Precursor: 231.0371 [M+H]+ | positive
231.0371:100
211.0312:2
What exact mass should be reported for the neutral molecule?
230.0303
What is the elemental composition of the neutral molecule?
C9H5F3N2O2
Candidate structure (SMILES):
O=C(O)c1ccc2nc(C(F)(F)F)[nH]c2c1
Which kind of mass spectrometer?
Orbitrap ID-X
Energy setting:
20% (normalized)
